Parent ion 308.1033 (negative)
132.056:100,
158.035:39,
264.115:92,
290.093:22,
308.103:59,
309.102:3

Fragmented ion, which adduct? [M-H]-. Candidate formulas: C17H15N3O3 (-2.5 ppm), C14H22ClF2NS (-7.7 ppm), C15H20NO4P (-7.8 ppm); 39 CHNOPSFCl formulas within 10 ppm. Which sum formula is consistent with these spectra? C17H15N3O3. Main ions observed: 290.093 C17H12N3O2-, 264.115 C16H14N3O-, 158.035 C8H4N3O-, 132.056 C7H6N3-. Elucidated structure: O=C(CCc1ccccc1C(=O)O)Nc1nc2ccccc2[nH]1. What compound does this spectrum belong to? 2-{2-[(1H-1,3-benzodiazol-2-yl)carbamoyl]ethyl}benzoic acid. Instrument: Bruker timsTOF Pro 2. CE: 20 eV. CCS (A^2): 245.4.
